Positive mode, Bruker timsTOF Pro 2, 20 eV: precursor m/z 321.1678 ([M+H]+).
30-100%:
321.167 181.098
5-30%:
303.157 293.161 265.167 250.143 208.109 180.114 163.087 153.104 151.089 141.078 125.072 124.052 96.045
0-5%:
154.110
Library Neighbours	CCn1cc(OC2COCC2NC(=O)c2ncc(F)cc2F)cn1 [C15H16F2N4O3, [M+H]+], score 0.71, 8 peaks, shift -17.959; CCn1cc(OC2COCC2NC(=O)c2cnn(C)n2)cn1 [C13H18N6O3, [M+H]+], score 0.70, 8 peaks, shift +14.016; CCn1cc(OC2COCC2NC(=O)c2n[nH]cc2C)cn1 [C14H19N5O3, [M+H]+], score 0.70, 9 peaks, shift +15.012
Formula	C14H20N6O3
Fragments	303.157 C14H19N6O2+; 208.109 C10H14N3O2+; 181.098 C9H13N2O2+; 163.087 C9H11N2O+; 153.104 C8H13N2O+; 125.072 C6H9N2O+; 124.052 C5H6N3O+; 96.045 C5H6NO+
Groups	amide; pyrazole
Smiles	CCn1cc(OC2COCC2NC(=O)c2nnn(C)c2C)cn1
